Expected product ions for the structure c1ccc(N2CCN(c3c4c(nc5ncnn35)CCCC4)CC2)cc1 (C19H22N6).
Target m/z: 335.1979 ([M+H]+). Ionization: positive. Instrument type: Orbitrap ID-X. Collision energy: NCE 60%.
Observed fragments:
104.0493		15 (C7H6N+)
118.0650		8 (C8H8N+)
120.0806		14 (C8H10N+)
132.0806		7 (C9H10N+)
144.0806		17 (C10H10N+)
146.0963		9 (C10H12N+)
175.0978		20 (C9H11N4+)
188.0928		24 (C9H10N5+)
189.1133		24
202.1085		8 (C10H12N5+)
216.1243		100 (C11H14N5+)
335.1974		12 (C19H23N6+)
